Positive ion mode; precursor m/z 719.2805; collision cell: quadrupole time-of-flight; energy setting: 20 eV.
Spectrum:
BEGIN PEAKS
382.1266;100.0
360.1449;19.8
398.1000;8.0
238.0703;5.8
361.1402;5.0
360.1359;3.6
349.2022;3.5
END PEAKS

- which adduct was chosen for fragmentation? [2M+H]+
- Determine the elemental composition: C19H21NO6
- Annotate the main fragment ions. 360.1449 C19H22NO6+, 238.0703 C11H12NO5+
- From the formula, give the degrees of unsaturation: 10
- Groups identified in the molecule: carboxylic acid, amide, benzene ring, morpholine, furan
- 2D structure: Cc1ccc(OCc2ccc(C(=O)N3CCOCC3C(=O)O)o2)c(C)c1
